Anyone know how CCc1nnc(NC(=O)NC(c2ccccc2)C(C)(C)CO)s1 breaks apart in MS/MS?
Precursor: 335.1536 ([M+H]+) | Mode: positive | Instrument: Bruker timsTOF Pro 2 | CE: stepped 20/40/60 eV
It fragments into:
TALL, above 30% of base peak: 105.0710; 130.0443; 156.0234
MEDIUM, 5-30%: 75.0022; 91.0553; 113.0177; 145.1020; 163.1128; 173.0500; 180.1391
SHORT, below 5%: 88.0224; 119.0865; 150.1283; 335.1541
